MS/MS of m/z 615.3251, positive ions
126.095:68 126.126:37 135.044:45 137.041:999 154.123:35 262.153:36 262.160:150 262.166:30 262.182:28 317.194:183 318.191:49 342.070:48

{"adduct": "[2M+H]+", "formula": "C17H22FNO3", "precursor_ion": "C34H45F2N2O6+", "rdbe": "7", "groups": "carboxylic acid; amide; benzene ring; piperidine; aryl fluoride", "smiles": "Cc1cc(C(=O)N2CCCC(C(C)(C)C(=O)O)C2)ccc1F", "instrument": "Bruker timsTOF Pro 2", "collision_energy": "60 eV", "ccs": "243.3"}
